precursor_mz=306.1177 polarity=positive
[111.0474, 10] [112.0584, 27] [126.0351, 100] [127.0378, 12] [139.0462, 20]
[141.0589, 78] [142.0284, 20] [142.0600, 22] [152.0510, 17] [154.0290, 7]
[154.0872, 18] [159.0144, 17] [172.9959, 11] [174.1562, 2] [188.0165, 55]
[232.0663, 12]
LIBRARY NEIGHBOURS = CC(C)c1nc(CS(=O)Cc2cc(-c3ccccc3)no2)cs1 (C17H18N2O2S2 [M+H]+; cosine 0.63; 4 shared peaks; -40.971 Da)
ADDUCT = [M+H]+
FORMULA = C13H20FNO4S
SMILES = COc1cc(F)ccc1NS(=O)(=O)CC(OC)C(C)C
INSTRUMENT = Bruker timsTOF Pro 2
COLLISION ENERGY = 40 eV
CCS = 163.8
